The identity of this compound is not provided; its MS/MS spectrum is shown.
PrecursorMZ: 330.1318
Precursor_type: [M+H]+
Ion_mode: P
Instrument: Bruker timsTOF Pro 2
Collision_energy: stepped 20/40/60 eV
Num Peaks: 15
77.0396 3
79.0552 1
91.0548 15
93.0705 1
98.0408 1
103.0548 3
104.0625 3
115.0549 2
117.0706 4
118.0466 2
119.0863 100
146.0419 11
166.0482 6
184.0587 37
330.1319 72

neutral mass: 329.1239
diagnostic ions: 91.0548 = benzyl/tropylium
formula: C16H18F3NO3
rdbe: 7
groups: carboxylic acid, amide, benzene ring, pyrrolidine, trifluoromethyl
name: 1-[2-(2,5-dimethylphenyl)acetyl]-3-(trifluoromethyl)pyrrolidine-3-carboxylic acid
smiles: Cc1ccc(C)c(CC(=O)N2CCC(C(=O)O)(C(F)(F)F)C2)c1
